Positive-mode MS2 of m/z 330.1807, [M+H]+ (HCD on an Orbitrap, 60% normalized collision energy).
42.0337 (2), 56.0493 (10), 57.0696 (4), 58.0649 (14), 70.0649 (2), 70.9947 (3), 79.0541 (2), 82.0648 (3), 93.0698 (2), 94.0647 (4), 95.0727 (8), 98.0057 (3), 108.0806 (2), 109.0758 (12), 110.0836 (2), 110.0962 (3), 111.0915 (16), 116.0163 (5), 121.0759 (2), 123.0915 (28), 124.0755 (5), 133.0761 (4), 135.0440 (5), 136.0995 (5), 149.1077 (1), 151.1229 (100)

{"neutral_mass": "329.1739", "formula": "C18H23N3O3", "smiles": "c1ccc(C(=O)O)cc1CC(=O)NC(CC)c1c(C)nn(C)c1C"}
